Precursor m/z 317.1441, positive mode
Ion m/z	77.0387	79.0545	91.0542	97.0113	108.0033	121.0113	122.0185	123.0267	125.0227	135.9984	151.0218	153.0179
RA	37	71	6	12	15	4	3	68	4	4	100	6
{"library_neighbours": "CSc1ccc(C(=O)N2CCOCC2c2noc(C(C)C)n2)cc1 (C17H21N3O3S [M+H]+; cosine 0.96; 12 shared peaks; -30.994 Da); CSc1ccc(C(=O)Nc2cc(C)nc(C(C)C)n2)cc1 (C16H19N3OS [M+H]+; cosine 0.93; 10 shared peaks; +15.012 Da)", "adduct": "[M+H]+", "neutral_mass": "316.1358", "formula": "C16H20N4OS", "fragments": "151.0218 C8H7OS+, 123.0267 C7H7S+, 121.0113 C7H5S+, 108.0033 C6H4S+, 79.0545 C6H7+, 77.0387 C6H5+", "smiles": "CSc1ccc(C(=O)N2CCN(c3nccn3C)CC2)cc1", "instrument": "Bruker timsTOF Pro 2", "collision_energy": "60 eV", "ccs": "175.0"}
